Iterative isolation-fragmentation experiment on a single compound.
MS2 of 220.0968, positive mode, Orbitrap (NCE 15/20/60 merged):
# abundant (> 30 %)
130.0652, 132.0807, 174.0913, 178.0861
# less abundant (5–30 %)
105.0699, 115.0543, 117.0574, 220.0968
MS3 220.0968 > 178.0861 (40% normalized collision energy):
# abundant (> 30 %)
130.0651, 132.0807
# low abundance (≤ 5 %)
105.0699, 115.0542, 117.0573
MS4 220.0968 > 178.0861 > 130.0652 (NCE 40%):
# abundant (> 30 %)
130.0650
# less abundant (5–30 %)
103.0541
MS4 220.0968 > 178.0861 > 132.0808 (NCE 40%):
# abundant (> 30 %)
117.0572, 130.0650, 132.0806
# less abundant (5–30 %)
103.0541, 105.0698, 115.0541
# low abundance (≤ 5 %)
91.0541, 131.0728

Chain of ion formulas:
C12H14NO3+ -(C2H2O)-> C10H12NO2+ -(CH4O2)-> C9H8N+
C12H14NO3+ -(C2H2O)-> C10H12NO2+ -(CH2O2)-> C9H10N+
What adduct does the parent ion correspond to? [M+H]+. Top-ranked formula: C12H13NO3. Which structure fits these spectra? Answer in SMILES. CC(=O)N1Cc2ccccc2CC1C(=O)O.
